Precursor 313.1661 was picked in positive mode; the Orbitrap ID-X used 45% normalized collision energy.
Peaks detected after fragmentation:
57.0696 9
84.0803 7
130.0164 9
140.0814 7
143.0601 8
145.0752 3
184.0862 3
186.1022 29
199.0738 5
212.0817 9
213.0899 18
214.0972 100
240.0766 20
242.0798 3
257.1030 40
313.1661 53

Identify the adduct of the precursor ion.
[M+H]+
Composition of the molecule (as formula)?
C17H20N4O2
Tentative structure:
CCC(C)NC(=O)c1cc2c(=O)n3cccc(C)c3nc2n1C
